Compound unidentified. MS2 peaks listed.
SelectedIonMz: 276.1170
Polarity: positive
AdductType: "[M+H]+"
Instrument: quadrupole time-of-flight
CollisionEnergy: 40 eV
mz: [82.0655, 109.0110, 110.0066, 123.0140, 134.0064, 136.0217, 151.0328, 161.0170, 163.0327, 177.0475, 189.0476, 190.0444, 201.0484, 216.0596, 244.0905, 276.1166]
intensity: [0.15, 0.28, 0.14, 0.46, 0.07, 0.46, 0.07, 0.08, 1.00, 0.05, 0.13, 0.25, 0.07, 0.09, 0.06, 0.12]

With [M+H]+ as the ion type, we get M = 276.1170 - 1.0073 = 275.1097.
Accurate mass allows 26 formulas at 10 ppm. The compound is C14H17N3OS (+1.8 ppm, 8 rings plus double bonds).
What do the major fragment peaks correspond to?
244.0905 C13H14N3S+, loss of methanol (CH4O)
216.0596 C11H10N3S+, loss of C3H8O
201.0484 C11H9N2S+, loss of C3H9NO
190.0444 C9H8N3S+, loss of C5H10O
189.0476 C10H9N2S+, loss of C4H9NO
163.0327 C8H7N2S+, loss of C6H11NO
161.0170 C8H5N2S+, loss of C6H13NO
82.0655 C5H8N+, loss of C9H10N2OS
Which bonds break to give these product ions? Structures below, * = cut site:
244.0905 *C1CCN(c2cncc(-c3cccs3)n2)CC1
163.0327 *c1cncc(-c2cccs2)n1
161.0170 *c1cncc(-c2cccs2)n1
82.0655 *C1CCN(*)CC1
This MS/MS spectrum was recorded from COC1CCN(c2cncc(-c3cccs3)n2)CC1, which has the formula C14H17N3OS.
Alternative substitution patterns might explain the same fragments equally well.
